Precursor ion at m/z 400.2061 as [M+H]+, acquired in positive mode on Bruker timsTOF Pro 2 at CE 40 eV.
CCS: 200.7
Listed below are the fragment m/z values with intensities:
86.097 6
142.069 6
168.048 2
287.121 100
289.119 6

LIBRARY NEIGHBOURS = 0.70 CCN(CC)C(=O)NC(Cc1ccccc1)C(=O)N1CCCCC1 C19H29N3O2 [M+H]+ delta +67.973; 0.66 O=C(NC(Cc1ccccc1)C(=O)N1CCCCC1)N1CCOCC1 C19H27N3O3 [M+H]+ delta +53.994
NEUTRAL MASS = 399.1980
FORMULA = C22H29N3O2S
FRAGMENTS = 287.121 C16H19N2OS+; 142.069 C7H12NS+; 86.097 C5H12N+
GROUPS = amide; benzene ring; piperidine; thiazole
SMILES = CC(C)(C)c1ncsc1C(=O)NC(Cc1ccccc1)C(=O)N1CCCCC1
